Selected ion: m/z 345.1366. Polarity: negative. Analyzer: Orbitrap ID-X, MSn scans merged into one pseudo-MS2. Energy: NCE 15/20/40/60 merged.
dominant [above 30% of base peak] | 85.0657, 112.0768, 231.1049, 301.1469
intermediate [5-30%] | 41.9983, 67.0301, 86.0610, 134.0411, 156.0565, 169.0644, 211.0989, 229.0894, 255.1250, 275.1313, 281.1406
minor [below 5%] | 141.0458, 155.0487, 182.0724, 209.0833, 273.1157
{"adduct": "[M-H]-", "candidate_formulas": "C15H21F3N4S (-0.1 ppm), C17H19FN4O3 (-0.7 ppm), C14H20F2N4O4 (-4.0 ppm); 36 CHNOPSFCl formulas within 5 ppm", "formula": "C17H19FN4O3", "fragments": "301.1469 C16H18FN4O-; 281.1406 C16H17N4O-; 231.1049 C12H12FN4-; 112.0768 C6H10NO-; 86.0610 C4H8NO-", "smiles": "CC(C)(C(=O)O)C(=O)N1CCn2c(Cc3ccccc3F)nnc2C1"}
